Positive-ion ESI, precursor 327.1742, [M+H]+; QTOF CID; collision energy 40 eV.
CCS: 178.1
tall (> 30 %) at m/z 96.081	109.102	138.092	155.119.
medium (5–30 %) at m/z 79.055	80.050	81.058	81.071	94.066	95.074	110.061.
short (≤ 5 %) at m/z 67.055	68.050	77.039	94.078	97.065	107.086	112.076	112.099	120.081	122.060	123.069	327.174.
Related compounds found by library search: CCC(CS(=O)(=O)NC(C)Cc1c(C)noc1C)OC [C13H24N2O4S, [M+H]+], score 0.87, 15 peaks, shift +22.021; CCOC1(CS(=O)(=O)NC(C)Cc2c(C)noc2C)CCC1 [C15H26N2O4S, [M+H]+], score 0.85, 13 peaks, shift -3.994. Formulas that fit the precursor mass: C16H26N2O3S (+1.6 ppm), C13H27FN2O4S (-1.9 ppm), C14H31O4PS (-3.5 ppm), C16H29ClF2S (+7.0 ppm), C14H25F3N2OS (+9.1 ppm); 38 CHNOPSFCl formulas within 10 ppm. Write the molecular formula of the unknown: C16H26N2O3S. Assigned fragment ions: 155.119 C8H15N2O+, 138.092 C8H12NO+, 96.081 C6H10N+. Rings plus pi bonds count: 5. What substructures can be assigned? sulfonamide. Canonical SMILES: C(C)(Cc1c(C)noc1C)NS(=O)(=O)CC1CC2CCC1C2.
